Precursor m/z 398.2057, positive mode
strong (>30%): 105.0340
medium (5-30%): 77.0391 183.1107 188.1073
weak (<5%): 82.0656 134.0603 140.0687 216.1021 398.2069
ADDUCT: [M+H]+
NEUTRAL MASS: 397.1977
FORMULA: C20H26F3N3O2
FRAGMENTS: 188.1073 C12H14NO+, 183.1107 C7H14F3N2+, 105.0340 C7H5O+, 77.0391 C6H5+
DIAGNOSTIC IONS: 105.0340 = benzoyl; 77.0391 = phenyl
SMILES: CC(N1CCN(C(=O)C2CCN(C(=O)c3ccccc3)CC2)CC1)C(F)(F)F
INSTRUMENT: Bruker timsTOF Pro 2
COLLISION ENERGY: 40 eV
CCS: 195.2
